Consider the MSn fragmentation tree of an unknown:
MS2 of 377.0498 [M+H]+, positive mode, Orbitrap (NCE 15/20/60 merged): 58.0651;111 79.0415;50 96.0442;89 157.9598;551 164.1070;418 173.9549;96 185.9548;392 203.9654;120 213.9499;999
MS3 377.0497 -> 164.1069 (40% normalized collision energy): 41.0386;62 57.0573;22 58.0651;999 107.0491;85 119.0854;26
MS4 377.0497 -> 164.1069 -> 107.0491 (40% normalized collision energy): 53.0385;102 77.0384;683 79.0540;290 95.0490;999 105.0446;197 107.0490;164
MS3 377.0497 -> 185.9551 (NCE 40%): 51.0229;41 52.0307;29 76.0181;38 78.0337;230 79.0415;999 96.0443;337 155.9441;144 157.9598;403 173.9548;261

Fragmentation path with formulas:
C17H18BrN2O3+ -(C7H4BrNO2)-> C10H14NO+ -(C3H7N)-> C7H7O+
C17H18BrN2O3+ -(C11H13NO2)-> C6H5BrNO+
1. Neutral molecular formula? C17H17BrN2O3
2. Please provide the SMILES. c1(Br)ccc(=O)n(CC(=O)N2Cc3ccccc3OC(C)C2)c1
